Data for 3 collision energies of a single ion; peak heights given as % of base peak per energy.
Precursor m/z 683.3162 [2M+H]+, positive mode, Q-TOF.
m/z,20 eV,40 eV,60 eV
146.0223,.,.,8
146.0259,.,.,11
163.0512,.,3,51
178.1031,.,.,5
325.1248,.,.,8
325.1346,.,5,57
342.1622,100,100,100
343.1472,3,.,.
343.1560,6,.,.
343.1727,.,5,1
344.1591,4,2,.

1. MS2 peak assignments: 325.1346 C19H18FN2O2+
2. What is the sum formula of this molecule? C19H20FN3O2
3. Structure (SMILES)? NC(=O)Nc1cccc(C(=O)N2CCCC2Cc2ccc(F)cc2)c1
